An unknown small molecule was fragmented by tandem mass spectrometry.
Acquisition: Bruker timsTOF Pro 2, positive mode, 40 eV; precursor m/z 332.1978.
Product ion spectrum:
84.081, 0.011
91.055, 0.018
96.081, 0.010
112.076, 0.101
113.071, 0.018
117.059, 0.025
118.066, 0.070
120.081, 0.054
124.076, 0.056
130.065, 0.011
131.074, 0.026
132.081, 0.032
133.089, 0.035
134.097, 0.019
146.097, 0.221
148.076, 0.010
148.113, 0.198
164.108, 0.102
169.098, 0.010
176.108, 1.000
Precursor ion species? [M+H]+. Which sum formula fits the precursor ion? C18H26N3O3+. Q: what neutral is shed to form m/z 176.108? C7H12N2O2. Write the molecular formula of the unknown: C18H25N3O3. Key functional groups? amide, lactam, aniline nitrogen, benzene ring, morpholine. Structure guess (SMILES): O=C1CCCCC(C(=O)NCc2ccccc2N2CCOCC2)N1.
